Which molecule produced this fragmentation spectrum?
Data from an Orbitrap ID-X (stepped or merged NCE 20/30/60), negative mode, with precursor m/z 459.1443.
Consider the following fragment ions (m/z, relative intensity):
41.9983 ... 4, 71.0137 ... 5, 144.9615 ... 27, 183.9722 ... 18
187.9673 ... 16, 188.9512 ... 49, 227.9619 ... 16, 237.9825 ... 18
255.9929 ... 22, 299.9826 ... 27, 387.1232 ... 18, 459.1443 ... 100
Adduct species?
[M-H]-
Formula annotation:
C21H30Cl2N2O5
Based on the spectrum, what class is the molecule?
Carboxylic acids and derivatives / Amino acids, peptides, and analogues
Annotation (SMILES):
Clc1ccc(C(=O)NC(CCC(=O)O)C(=O)N(CCCCC)CCCOC)cc1Cl
Name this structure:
Loxiglumide
